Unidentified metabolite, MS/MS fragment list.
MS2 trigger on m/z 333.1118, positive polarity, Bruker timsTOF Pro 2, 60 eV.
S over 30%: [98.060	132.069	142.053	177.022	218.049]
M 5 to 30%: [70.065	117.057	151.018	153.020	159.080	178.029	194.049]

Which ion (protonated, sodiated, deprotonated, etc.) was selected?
[M+H]+
Assigned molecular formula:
C16H17ClN4O2
Identity:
N-[1-(4-chlorophenyl)-1H-pyrazol-3-yl]-2-(6-oxopiperidin-2-yl)acetamide
Tentative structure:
O=C(CC1CCCC(=O)N1)Nc1ccn(-c2ccc(Cl)cc2)n1
